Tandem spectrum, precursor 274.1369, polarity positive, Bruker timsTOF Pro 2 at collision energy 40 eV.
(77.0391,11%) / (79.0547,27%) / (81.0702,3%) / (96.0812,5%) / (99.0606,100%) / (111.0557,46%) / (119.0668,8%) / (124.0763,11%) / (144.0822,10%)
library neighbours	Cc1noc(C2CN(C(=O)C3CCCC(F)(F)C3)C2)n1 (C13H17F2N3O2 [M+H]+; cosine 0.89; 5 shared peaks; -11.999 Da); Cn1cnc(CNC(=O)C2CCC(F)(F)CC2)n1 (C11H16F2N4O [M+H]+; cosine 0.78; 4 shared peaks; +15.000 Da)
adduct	[M+H]+
formula	C12H17F2N3O2
smiles	Cc1noc(CCNC(=O)C2CCC(F)(F)CC2)n1
